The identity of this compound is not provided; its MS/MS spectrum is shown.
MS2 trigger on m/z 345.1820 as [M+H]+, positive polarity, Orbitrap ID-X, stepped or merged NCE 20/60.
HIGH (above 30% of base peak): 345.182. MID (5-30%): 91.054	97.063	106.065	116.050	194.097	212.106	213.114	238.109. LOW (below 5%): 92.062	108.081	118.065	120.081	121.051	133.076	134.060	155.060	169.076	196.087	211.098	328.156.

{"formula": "C20H20N6", "smiles": "Cc1ccc(Nc2nc(Nc3ccccc3C)c3cnn(C)c3n2)cc1"}
